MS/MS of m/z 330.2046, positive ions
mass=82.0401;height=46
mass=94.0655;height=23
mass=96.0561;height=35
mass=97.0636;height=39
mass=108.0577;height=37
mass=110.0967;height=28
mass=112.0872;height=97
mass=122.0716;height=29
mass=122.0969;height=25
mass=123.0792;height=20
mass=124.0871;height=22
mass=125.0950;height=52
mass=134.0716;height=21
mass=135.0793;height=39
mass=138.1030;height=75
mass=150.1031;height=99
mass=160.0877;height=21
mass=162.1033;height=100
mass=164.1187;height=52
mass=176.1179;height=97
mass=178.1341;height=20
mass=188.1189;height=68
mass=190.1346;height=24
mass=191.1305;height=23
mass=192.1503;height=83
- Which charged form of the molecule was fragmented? [M+H]+
- What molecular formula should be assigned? C16H23N7O
- Rings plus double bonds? 9
- Canonical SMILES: C1CC1C1CN(C(=O)Cn2nccn2)CC1c1nc(C(C)C)n[nH]1
- Which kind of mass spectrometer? Bruker timsTOF Pro 2
- Collision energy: 60 eV
